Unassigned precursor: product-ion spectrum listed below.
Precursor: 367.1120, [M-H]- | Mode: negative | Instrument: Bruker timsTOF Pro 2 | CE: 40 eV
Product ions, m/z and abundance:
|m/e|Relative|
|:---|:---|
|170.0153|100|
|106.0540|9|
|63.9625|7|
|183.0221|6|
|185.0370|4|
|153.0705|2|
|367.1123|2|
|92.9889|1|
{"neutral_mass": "368.1195", "precursor_ion": "C20H19N2O3S-", "formula": "C20H20N2O3S", "groups": "methoxy; aniline nitrogen; sulfonamide; benzene ring", "smiles": "COc1ccc(-c2ccccc2)cc1CNc1ccc(S(N)(=O)=O)cc1"}
